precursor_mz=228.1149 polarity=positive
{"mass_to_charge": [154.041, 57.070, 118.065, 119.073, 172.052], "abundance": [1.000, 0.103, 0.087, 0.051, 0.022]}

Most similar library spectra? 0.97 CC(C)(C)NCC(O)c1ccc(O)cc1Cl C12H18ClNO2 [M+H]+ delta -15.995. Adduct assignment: [M+H]+. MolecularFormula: C12H18ClNO. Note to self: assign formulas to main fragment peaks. 154.041 C8H9ClN+, 118.065 C8H8N+, 57.070 C4H9+. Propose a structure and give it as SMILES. CC(C)(C)NCC(O)c1ccccc1Cl. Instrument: Orbitrap ID-X. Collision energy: 30% (normalized).
